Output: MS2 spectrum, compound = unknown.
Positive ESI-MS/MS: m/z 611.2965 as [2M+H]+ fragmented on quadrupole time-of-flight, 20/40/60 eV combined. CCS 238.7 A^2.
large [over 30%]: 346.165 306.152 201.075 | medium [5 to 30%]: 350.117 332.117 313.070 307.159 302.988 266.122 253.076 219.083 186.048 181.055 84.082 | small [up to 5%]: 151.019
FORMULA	C17H23NO2S
NAME	(3R)-1-[2-(cyclopentylsulfanyl)-5-methylbenzoyl]pyrrolidin-3-ol
SMILES	Cc1ccc(SC2CCCC2)c(C(=O)N2CCC(O)C2)c1
